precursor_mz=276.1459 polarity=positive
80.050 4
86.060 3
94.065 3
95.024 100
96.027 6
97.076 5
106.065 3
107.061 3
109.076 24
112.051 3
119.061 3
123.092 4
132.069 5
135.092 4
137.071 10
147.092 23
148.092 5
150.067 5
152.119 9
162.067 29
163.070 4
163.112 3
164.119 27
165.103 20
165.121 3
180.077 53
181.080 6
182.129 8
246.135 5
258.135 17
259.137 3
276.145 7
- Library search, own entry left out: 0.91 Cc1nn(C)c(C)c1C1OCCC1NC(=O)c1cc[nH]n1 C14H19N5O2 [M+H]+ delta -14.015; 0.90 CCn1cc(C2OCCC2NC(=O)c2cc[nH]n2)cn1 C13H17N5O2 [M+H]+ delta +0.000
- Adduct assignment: [M+H]+
- What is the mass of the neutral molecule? 275.1382
- what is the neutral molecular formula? C13H17N5O2
- Give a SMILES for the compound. Cc1nn(C)cc1C1OCCC1NC(=O)c1cc[nH]n1
- Molecule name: N-[(2R,3S)-2-(1,3-dimethyl-1H-pyrazol-4-yl)oxolan-3-yl]-1H-pyrazole-3-carboxamide
- MS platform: Bruker timsTOF Pro 2
- CE: 20/40/60 eV combined
- CCS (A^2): 164.6
